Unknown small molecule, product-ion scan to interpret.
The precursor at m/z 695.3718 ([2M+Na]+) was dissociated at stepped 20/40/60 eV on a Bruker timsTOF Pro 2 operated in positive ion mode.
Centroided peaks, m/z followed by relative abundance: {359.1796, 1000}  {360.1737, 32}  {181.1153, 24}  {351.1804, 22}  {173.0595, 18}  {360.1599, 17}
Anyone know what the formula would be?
C15H24N6O3
Molecular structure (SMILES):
O=C1NCCCCC1NC(=O)CN1CCOC(Cn2cncn2)C1
